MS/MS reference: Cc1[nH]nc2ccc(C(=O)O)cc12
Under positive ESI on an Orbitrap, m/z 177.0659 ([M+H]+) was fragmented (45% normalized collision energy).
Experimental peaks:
strong (>30%): 92.0492 65.0383
medium (5-30%): 133.0759 108.0441 118.0523 80.0492 177.0661 86.0032 159.0551 131.0602 132.0681 136.0392
weak (<5%): 104.0492 145.0395 162.0425 106.0649
